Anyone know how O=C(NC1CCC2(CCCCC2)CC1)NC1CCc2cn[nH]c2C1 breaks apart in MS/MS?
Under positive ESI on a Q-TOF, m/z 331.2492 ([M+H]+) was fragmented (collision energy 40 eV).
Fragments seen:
81.0708:6[C6H9+] 94.0663:4[C6H8N+] 95.0866:32[C7H11+] 109.1019:7[C8H13+] 121.0771:100[C7H9N2+] 151.1490:7[C11H19+] 164.0826:12[C8H10N3O+] 168.1756:4[C11H22N+] 211.1816:2[C12H23N2O+]
